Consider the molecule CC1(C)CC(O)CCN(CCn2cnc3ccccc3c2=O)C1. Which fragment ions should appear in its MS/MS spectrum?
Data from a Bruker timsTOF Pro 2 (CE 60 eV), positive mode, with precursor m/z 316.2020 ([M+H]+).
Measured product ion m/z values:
129.0454   100 [C8H5N2+]
173.0711   42 [C10H9N2O+]
130.0293   41 [C8H4NO+]
102.0342   23
104.0500   3
75.0237   2
